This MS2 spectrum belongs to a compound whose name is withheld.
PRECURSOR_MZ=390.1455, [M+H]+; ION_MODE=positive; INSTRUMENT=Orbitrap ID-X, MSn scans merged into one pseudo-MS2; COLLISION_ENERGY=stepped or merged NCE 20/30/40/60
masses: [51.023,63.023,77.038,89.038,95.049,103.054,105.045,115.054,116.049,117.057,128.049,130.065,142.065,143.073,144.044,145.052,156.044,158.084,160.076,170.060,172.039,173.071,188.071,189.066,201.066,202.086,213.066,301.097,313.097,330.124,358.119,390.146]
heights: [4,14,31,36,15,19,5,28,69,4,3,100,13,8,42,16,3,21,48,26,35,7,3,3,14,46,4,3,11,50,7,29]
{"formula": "C22H19N3O4", "smiles": "COC(=O)C(Cc1c[nH]c2ccccc12)NC(=O)c1cc(=O)[nH]c2ccccc12"}
